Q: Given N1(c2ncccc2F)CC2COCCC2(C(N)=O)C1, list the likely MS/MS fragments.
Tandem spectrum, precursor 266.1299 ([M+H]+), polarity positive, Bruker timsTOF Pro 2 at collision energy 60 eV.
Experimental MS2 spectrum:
76.0190	19
96.0251	100
125.0517	96
135.0491	33
136.0548	28
163.0676	37
175.0679	34
